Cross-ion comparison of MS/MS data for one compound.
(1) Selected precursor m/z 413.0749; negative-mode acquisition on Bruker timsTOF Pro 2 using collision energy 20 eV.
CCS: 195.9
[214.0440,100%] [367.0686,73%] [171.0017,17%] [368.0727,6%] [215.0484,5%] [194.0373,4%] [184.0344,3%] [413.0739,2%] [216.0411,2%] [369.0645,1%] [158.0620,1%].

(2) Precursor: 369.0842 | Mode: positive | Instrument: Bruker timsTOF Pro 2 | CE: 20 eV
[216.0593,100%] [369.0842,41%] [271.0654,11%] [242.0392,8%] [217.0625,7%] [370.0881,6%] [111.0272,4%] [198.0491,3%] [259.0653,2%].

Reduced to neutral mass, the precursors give 368.0767 from 413.0749 as [M+HCOO]-, 368.0769 from 369.0842 as [M+H]+.
formula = C17H18ClFN2O2S
fragments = from the [M+HCOO]- precursor, 367.0686 C17H17ClFN2O2S-; 214.0440 C10H10ClFNO-; 194.0373 C10H9ClNO-; 171.0017 C8H5ClFO-
smiles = O=C(NCCc1cccs1)N1CCOC(c2ccc(F)c(Cl)c2)C1
